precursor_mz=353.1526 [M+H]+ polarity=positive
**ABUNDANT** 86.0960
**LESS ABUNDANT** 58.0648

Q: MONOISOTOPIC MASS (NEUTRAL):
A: 352.1457
Q: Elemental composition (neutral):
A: C17H24N2O4S
Q: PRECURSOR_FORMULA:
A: C17H25N2O4S+
Q: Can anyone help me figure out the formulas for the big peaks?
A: 86.0960 C5H12N+; 58.0648 C3H8N+
Q: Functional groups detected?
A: ester; amide; ketone; tertiary amine; thiophene
Q: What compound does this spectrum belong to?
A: ethyl 2-{[(diethylamino)acetyl]amino}-7-oxo-4,5,6,7-tetrahydro-1-benzothiophene-3-carboxylate
Q: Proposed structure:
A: CCOC(=O)c1c(NC(=O)CN(CC)CC)sc2c1CCCC2=O
Q: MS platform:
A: Orbitrap ID-X
Q: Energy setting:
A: NCE 60
